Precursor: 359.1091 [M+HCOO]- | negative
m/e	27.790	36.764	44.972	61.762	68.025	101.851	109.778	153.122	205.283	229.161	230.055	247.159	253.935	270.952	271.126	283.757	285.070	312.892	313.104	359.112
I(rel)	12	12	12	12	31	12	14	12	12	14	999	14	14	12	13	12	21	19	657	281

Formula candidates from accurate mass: C11H20F2N2O4S (-0.9 ppm), C15H23O3PS (+1.1 ppm), C12H13F3N6O (+1.9 ppm); 51 CHNOPSFCl formulas within 10 ppm
Molecular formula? C12H13F3N6O
Fragment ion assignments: 313.104 C12H12F3N6O-; 230.055 C9H7F3N3O-; 68.025 C2H2N3-
Inferred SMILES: OC1(Cn2ccnn2)CCN(c2nccc(C(F)(F)F)n2)C1
Which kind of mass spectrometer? Bruker timsTOF Pro 2
Which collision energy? 20 eV
Collision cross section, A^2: 178.2
